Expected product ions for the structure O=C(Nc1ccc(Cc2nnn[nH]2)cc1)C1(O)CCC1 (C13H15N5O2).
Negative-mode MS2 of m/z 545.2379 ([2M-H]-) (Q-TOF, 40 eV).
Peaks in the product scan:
(97.0294, 2) (C5H5O2-)
(174.0783, 23) (C8H8N5-)
(272.1154, 100) (C13H14N5O2-)
